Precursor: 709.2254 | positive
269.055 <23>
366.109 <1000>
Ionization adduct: [2M+Na]+. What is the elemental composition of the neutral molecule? C12H20F3N3O3S. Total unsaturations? 3. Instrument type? Bruker timsTOF Pro 2. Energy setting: 60 eV. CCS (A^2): 244.8.
